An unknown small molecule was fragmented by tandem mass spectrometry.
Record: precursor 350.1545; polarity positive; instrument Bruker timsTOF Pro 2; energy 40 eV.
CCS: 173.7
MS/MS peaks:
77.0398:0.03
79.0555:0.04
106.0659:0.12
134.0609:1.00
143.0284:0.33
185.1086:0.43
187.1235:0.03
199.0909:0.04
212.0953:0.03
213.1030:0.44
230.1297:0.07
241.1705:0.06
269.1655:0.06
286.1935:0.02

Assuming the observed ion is [M+H]+, M is 350.1545 - 1.0073 = 349.1472 Da.
formula_candidates=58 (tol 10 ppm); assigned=C17H23N3O3S; error=+3.5 ppm; rdbe=8
Explained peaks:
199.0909 C9H15N2OS+, loss of C8H9NO2
143.0284 C5H7N2OS+, loss of C12H17NO2
134.0609 C8H8NO+, loss of C9H16N2O2S
106.0659 C7H8N+, loss of C10H16N2O3S
79.0555 C6H7+, loss of C11H17N3O3S
Fragments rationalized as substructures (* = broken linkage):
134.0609 *Cc1cccc(C(N)=O)c1
79.0555 *c1cccc(*)c1
Hence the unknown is Cc1nc(S(=O)(=O)Cc2cccc(C(N)=O)c2)n(CC(C)C)c1C, corresponding to C17H23N3O3S.
